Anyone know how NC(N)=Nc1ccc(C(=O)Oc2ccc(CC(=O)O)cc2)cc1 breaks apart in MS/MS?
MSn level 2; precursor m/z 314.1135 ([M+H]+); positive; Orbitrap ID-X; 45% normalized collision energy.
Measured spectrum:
tall (30-100%): m/z 120.044,145.040
medium (5-30%): m/z 135.079,162.066,314.115
short (0-5%): m/z 43.029,118.053,167.069
